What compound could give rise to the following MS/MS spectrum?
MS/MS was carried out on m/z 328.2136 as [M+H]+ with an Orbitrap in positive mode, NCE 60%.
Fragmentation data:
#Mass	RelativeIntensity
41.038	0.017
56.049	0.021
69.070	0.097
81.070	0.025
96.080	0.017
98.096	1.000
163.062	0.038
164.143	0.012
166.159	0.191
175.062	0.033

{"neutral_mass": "327.2059", "formula": "C18H25N5O", "rdbe": "9", "groups": "tertiary amine, piperidine, pyrazole", "smiles": "O=c1ccc(-n2cccn2)nn1CC1CCN(C2CCCC2)CC1"}
